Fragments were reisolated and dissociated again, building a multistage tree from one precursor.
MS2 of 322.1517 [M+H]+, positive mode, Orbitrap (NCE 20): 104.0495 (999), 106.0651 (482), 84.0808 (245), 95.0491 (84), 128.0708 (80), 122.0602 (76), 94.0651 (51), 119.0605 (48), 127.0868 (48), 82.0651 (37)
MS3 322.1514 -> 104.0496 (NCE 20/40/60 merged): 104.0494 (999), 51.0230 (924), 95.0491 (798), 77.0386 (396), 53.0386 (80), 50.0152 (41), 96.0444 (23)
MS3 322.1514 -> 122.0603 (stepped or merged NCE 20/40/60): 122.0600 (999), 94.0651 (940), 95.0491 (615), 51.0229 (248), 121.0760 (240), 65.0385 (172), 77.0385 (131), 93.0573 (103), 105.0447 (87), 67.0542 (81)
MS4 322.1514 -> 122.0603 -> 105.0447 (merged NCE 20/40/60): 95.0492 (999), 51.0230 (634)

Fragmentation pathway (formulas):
C14H20N5O4+ -(C7H14N4O4)-> C7H6N+
C14H20N5O4+ -(C7H12N4O3)-> C7H8NO+
Question: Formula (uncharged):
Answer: C14H19N5O4
Question: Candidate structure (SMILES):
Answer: C(=O)(NCCCCC(N)C(=O)O)OCc1ccccc1N=[N+]=[N-]
